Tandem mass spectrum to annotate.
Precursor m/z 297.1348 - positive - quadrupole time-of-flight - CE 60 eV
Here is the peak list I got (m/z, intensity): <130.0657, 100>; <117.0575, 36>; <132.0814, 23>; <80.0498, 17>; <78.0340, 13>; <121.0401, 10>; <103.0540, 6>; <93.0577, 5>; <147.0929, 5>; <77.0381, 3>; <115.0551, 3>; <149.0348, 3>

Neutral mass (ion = [M+H]+): 297.1348 - 1.0073 = 296.1275 Da.
Taking C16H16N4O2 from the 30 candidates at 10 ppm (+0.7 ppm error, RDBE 11).
Product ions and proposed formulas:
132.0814 C9H10N+, loss of C7H7N3O2
130.0657 C9H8N+, loss of C7H9N3O2
117.0575 C8H7N+, loss of C8H10N3O2
80.0498 C5H6N+, loss of C11H11N3O2
78.0340 C5H4N+, loss of C11H13N3O2
Substructure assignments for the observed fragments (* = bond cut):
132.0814 *CCCC(*)c1ccncc1
130.0657 *CCCC(*)c1ccncc1
117.0575 *CCC(*)c1ccncc1
80.0498 *c1ccncc1
Taken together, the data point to 5-[2-(pyridin-4-yl)pyrrolidine-1-carbonyl]pyridine-2-carboxamide (C16H16N4O2; NC(=O)c1ccc(C(=O)N2CCCC2c2ccncc2)cn1).
